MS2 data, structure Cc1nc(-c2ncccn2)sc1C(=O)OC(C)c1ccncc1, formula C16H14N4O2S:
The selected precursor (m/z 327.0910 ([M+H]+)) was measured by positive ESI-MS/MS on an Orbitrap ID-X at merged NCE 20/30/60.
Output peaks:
strong (>30%): 178.0435 [C8H8N3S+] 222.0333 [C9H8N3O2S+]
medium (5-30%): 44.9794 73.0106 106.0650 [C7H8N+]
weak (<5%): 106.0400 134.0714 327.0907 [C16H15N4O2S+]
